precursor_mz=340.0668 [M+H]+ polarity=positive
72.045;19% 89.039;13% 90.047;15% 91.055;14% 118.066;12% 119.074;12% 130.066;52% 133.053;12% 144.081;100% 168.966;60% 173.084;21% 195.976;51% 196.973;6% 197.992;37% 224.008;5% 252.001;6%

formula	C14H18BrN3O2
fragments	197.992 C8H9BrN+, 195.976 C8H7BrN+, 168.966 C7H6Br+, 144.081 C10H10N+, 130.066 C9H8N+
groups	lactam; urea; benzene ring; aryl bromide
smiles	Cc1cc(N2CCC(NC(=O)N(C)C)C2=O)ccc1Br
instrument	Bruker timsTOF Pro 2
collision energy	60 eV
ccs	174.6
